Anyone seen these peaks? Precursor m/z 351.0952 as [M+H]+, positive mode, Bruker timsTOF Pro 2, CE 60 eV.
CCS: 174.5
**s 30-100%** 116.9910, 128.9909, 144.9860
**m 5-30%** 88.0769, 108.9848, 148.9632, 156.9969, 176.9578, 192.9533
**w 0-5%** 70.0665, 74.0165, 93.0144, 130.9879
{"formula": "C14H20ClFN2O3S", "smiles": "c1cc(S(=O)(=O)NCC(C)(C)N2CCOCC2)c(F)cc1Cl"}
